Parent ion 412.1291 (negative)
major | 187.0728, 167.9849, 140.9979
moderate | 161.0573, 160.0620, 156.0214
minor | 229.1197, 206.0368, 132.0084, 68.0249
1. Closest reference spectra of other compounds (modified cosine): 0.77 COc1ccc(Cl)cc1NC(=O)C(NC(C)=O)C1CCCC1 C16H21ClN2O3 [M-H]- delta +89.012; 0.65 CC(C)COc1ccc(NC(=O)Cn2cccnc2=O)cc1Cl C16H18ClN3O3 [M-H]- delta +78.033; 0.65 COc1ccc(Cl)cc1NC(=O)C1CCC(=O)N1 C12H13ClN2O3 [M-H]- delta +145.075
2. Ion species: [M-H]-
3. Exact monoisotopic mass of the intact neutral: 413.1367
4. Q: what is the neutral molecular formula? C19H20ClN7O2
5. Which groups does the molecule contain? amide, methoxy, benzene ring, piperidine, pyrimidine, aryl chloride
6. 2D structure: COc1ccc(Cl)cc1NC(=O)C1CCCN(c2cc(-n3cncn3)ncn2)C1
7. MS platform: Orbitrap ID-X
8. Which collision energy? 60% (normalized)
